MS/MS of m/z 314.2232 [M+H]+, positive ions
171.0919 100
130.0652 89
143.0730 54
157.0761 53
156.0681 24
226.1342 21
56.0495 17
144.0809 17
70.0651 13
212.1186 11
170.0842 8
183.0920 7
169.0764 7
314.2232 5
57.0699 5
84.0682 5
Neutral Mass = 313.2154
Formula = C19H27N3O
Fragments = 226.1342 C14H16N3+, 171.0919 C11H11N2+, 157.0761 C10H9N2+, 156.0681 C10H8N2+, 130.0652 C9H8N+
Smiles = CC(C)(C)C(O)CN1CCN(c2ccnc3ccccc23)CC1
Name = 3,3-dimethyl-1-[4-(quinolin-4-yl)piperazin-1-yl]butan-2-ol
Instrument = Orbitrap ID-X
Collision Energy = 60% (normalized)
